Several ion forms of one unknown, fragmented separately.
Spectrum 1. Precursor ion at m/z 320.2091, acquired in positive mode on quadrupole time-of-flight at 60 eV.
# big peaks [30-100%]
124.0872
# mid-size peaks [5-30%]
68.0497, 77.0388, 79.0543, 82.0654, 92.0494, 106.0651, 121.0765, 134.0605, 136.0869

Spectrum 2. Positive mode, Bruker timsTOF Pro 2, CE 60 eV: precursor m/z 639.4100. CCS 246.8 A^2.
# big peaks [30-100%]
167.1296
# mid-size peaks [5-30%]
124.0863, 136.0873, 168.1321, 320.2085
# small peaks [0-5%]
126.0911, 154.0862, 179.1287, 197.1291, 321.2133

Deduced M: 319.2018 from 320.2091 as [M+H]+; 319.2014 from 639.4100 as [2M+H]+.
{"formula": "C16H25N5O2", "fragments": "from the [M+H]+ precursor, 136.0869 C7H10N3+; 134.0605 C8H8NO+; 124.0872 C6H10N3+; 106.0651 C7H8N+; 79.0543 C6H7+", "smiles": "CN(Cc1nnc(C2CC2)n1C)C(=O)C12CNCC1CCOC2"}
